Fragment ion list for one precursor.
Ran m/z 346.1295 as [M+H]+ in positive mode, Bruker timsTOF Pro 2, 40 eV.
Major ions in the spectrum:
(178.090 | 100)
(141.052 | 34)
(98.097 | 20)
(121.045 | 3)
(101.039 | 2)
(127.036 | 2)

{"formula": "C16H21F2NO3S", "smiles": "C1CCC(N(C)C(=O)CCc2cccc(F)c2F)C1S(C)(=O)=O", "name": "3-(2,3-difluorophenyl)-N-(2-methanesulfonylcyclopentyl)-N-methylpropanamide"}
